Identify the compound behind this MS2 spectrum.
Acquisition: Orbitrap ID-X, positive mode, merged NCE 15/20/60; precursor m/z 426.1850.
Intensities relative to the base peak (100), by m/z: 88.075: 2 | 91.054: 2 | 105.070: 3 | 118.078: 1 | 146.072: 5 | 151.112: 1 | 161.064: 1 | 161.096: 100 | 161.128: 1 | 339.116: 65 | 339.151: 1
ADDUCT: [M+H]+
NEUTRAL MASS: 425.1773
PRECURSOR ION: C23H28N3O3S+
FRAGMENTS: 339.116 C19H19N2O2S+; 161.096 C11H13O+; 146.072 C10H10O+
FORMULA: C23H27N3O3S
RDBE: 12
GROUPS: amide; aniline nitrogen; benzene ring; morpholine
SMILES: CC(C)(C)c1ccc(C(=O)NC(=S)Nc2ccccc2C(=O)N2CCOCC2)cc1
